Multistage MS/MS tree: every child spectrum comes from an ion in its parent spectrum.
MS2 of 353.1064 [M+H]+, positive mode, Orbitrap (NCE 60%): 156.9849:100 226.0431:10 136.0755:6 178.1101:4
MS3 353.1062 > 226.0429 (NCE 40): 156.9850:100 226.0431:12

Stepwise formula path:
C17H19ClFN2O3+ -(C6H9NO2)-> C11H10ClFNO+
FORMULA	C17H18ClFN2O3
SMILES	O=C(c1c(F)cccc1Cl)N1CCN(CC(O)c2ccco2)CC1
